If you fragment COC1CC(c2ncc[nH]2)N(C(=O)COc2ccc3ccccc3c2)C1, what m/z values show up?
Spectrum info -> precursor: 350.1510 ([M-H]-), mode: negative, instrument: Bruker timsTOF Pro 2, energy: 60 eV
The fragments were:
mz,intensity,formula
105.047,4,C6H5N2-
115.053,2,
115.056,10,C9H7-
142.066,10,
143.051,100,C10H7O-
